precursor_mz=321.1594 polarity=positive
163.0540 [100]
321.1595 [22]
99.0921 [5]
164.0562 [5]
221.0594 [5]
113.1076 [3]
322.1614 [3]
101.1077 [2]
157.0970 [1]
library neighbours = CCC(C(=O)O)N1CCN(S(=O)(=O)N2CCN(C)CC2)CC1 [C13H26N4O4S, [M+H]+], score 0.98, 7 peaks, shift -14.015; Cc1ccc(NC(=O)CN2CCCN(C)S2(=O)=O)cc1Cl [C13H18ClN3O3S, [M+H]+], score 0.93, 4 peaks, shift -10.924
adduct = [M+H]+
neutral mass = 320.1518
formula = C12H24N4O4S
smiles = CC(C(=O)O)N1CCN(S(=O)(=O)N2CCN(C)CC2)CC1
instrument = Bruker timsTOF Pro 2
collision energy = 20 eV
ccs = 174.6
